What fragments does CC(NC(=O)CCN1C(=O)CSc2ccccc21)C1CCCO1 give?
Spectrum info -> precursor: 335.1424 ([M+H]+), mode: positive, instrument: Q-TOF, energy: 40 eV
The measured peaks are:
minor at m/z 81.070.
moderate at m/z 99.081, 117.058, 166.032, 170.118, 220.043.
major at m/z 150.037, 178.033.
